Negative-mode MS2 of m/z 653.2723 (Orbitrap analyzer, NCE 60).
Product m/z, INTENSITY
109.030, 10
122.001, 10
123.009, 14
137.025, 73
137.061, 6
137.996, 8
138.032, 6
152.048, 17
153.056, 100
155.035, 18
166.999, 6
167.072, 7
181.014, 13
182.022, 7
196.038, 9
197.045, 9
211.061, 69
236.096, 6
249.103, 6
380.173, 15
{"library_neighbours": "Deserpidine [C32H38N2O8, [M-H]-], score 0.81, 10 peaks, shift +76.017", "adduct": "[M+HCOO]-", "neutral_mass": "608.2734", "formula": "C33H40N2O9", "fragments": "211.061 C10H11O5-, 155.035 C7H7O4-, 153.056 C8H9O3-", "smiles": "[nH]1c2c(c3ccc(OC)cc13)CCN1CC3CC(OC(=O)c4cc(OC)c(OC)c(OC)c4)C(OC)C(C(=O)OC)C3CC21", "name": "reserpine", "main_genus": "Rauvolfia"}
